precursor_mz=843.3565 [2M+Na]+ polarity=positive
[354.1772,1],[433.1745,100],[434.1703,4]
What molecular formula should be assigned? C23H26N2O5. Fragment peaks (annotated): 433.1745 C23H26N2NaO5+. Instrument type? Bruker timsTOF Pro 2. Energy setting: 40 eV. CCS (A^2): 281.6.
